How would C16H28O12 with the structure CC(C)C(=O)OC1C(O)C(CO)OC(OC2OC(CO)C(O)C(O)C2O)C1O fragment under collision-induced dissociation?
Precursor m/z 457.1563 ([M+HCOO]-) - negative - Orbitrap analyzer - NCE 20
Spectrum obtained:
> 30 %: m/z 87.0450 [C4H7O2-],323.0966 [C12H19O10-],411.1490 [C16H27O12-]
5–30 %: m/z 87.0086 [C3H3O3-],143.0349 [C6H7O4-]
≤ 5 %: m/z 44.9980 [CHO2-],89.0243 [C3H5O3-],101.0243 [C4H5O3-],113.0244 [C5H5O3-],125.0243 [C6H5O3-],161.0456 [C6H9O5-],179.0559 [C6H11O6-]
